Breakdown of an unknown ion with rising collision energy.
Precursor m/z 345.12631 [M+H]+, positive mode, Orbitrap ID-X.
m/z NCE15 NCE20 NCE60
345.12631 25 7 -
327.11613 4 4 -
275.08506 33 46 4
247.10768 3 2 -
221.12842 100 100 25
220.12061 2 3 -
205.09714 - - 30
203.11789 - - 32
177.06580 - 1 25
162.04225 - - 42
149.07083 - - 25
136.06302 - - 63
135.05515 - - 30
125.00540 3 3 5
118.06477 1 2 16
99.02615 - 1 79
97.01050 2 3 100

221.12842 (C12H17N2O2+) dominates at low energy and 97.01050 (C5H5S+) at high energy.
1. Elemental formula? C18H20N2O3S
2. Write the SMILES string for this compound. CN1C(=O)C(C)(C)COc2ccc(NC(=O)Cc3cccs3)cc21
